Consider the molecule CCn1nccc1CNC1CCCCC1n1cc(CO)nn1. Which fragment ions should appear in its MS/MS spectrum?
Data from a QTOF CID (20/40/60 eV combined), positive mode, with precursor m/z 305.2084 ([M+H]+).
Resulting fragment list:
81.045   57 "C4H5N2+"
98.097   29 "C6H12N+"
109.076   100 "C6H9N2+"
189.138   3 "C12H17N2+"
206.166   28 "C12H20N3+"
208.120   4
259.192   3
305.209   11 "C15H25N6O+"
